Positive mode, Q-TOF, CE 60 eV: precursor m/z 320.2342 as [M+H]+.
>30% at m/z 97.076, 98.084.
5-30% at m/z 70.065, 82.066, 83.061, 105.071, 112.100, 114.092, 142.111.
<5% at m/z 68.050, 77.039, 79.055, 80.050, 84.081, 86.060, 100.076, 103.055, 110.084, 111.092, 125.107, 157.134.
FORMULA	C18H29N3O2
SMILES	COCCN1CCN(CCC(=O)NC(C)c2ccccc2)CC1
